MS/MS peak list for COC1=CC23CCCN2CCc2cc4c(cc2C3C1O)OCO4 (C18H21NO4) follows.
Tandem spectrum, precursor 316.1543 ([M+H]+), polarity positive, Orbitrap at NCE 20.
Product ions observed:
(284.1284 12)|(316.1545 100)
